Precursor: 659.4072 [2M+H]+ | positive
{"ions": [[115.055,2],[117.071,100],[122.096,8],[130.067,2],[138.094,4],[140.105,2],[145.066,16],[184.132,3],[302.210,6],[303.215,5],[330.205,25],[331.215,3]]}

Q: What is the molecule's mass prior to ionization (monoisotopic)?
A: 329.1991
Q: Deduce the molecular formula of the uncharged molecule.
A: C20H27NO3
Q: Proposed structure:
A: CCOC1CC(O)C12CCN(C(=O)C1(c3ccccc3)CC1)CC2
Q: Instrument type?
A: Bruker timsTOF Pro 2
Q: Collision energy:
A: 60 eV
Q: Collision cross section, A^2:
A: 265.6
